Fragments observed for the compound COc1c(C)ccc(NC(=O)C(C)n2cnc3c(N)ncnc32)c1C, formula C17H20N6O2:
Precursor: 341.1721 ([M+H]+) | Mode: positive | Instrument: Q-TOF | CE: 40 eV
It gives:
ABUNDANT, >30% at m/z 136.063 [C5H6N5+].
LESS ABUNDANT, 5-30% at m/z 191.095, 178.123 [C11H16NO+], 176.071 [C10H10NO2+], 162.079 [C7H8N5+], 148.069, 163.101 [C10H13NO+].
LOW ABUNDANCE, <5% at m/z 119.036 [C5H3N4+], 190.073 [C8H8N5O+], 175.100, 206.119 [C12H16NO2+], 160.077 [C10H10NO+].
Collision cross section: 186.7
